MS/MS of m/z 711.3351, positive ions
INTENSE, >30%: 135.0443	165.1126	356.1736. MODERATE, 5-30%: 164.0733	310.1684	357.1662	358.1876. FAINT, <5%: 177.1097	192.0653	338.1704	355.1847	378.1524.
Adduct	[2M+H]+
Formula	C18H21N5O3
Fragments	356.1736 C18H22N5O3+, 310.1684 C17H20N5O+, 192.0653 C10H10NO3+, 135.0443 C8H7O2+
Diagnostic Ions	135.0443 = methylenedioxybenzyl or methoxybenzoyl
Smiles	COc1cccc(C(=O)NCC(=O)N2CCn3c(nnc3C3CC3)C2)c1
Instrument	Bruker timsTOF Pro 2
Collision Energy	60 eV
Ccs	253.0
